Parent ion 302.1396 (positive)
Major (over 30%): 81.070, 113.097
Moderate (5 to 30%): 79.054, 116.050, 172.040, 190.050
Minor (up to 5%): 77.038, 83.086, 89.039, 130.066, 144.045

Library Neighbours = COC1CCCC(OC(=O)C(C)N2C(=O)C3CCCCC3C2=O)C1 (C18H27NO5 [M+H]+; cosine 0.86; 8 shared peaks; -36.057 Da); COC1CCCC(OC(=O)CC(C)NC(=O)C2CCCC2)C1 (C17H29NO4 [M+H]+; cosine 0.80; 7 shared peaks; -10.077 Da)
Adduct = [M+H]+
Formula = C17H19NO4
Groups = ester, methoxy, benzene ring
Smiles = COC1CCCCC1OC(=O)c1coc(-c2ccccc2)n1
Instrument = Bruker timsTOF Pro 2
Collision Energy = 20/40/60 eV combined
Ccs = 163.5
